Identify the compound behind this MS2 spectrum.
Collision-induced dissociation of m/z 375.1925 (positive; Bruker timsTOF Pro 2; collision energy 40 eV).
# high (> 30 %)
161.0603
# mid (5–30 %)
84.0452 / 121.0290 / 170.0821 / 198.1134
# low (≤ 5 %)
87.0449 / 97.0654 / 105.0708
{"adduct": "[M+H]+", "formula": "C20H26N2O5", "smiles": "COc1c(CNC(=O)N2CC(C)OC3(CCOCC3)C2)oc2ccccc12"}
